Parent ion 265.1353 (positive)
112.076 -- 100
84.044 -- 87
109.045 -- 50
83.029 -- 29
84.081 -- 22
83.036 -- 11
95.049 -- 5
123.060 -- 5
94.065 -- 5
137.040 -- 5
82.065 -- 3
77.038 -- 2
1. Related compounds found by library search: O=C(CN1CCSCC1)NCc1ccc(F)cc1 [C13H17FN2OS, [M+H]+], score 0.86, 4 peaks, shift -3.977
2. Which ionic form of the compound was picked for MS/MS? [M+H]+
3. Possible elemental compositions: C15H21O2P (+0.4 ppm), C11H18F2N2O3 (-2.0 ppm), C14H17FN2O2 (+2.3 ppm); 13 CHNOPSFCl formulas within 10 ppm
4. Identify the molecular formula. C14H17FN2O2
5. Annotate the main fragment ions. 112.076 C6H10NO+; 109.045 C7H6F+; 84.044 C4H6NO+
6. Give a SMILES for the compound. C1(NC(=O)c2ccc(C)c(F)c2)CC(=O)N(CC)C1
7. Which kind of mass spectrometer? Bruker timsTOF Pro 2
8. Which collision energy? 60 eV
9. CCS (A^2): 162.6
